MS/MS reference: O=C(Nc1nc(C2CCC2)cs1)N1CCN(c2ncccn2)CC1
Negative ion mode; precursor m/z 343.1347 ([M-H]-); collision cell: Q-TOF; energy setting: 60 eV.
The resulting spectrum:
strong (>30%): 94.041
medium (5-30%): 150.996 163.099 108.057 82.996
weak (<5%): 134.071 92.025 125.015 231.098 163.111 135.068
